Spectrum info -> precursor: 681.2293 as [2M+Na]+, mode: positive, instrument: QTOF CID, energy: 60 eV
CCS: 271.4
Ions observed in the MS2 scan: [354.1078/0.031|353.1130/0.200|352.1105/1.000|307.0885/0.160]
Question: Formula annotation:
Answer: C17H19N3O2S
Question: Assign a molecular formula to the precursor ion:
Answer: C34H38N6NaO4S2+
